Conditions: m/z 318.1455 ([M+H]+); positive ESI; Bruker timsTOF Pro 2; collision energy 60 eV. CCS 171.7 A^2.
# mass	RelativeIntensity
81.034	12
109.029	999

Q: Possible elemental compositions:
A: C9H25ClN5O3P (-0.4 ppm), C16H25ClFNS (+0.6 ppm), C16H19N3O4 (+2.1 ppm), C11H19F4N3O3 (+6.2 ppm), C12H25ClFNO5 (-7.3 ppm); 41 CHNOPSFCl formulas within 10 ppm
Q: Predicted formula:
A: C16H19N3O4
Q: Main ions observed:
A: 109.029 C6H5O2+
Q: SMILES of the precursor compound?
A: Cc1occc1C(=O)N1CCOC(C)C1c1nc(C2CC2)no1
